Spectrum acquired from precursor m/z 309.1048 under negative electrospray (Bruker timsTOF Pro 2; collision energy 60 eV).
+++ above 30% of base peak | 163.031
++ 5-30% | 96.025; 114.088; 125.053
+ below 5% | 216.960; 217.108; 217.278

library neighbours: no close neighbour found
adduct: [M-H]-
formula: C15H16F2N2O3
fragments: 163.031 C8H4FN2O-; 96.025 C5H3FN-
name: 1-(3,5-difluoropyridine-2-carbonyl)-octahydro-1H-indole-2-carboxylic acid
smiles: O=C(O)C1CC2CCCCC2N1C(=O)c1ncc(F)cc1F
